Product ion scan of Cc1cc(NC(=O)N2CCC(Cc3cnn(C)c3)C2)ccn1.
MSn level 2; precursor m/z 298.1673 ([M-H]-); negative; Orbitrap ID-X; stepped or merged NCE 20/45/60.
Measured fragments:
```text
41.9981,13 = CNO-
107.0609,3 = C6H7N2-
133.0401,24 = C7H5N2O-
164.1186,5 = C9H14N3-
298.1673,100 = C16H20N5O-
```
